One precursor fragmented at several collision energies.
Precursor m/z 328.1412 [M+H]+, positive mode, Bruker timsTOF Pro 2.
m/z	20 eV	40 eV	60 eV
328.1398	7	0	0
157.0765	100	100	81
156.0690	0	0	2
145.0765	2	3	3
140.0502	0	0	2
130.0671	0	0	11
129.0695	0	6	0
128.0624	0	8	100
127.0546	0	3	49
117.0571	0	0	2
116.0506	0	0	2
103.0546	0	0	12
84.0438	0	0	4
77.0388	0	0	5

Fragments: 157.0765 C10H9N2+; 130.0671 C9H8N+
Formula: C16H17N5O3
Smiles: O=C(CCC1NC(=O)NC1=O)NCc1ccc(-c2ccn[nH]2)cc1
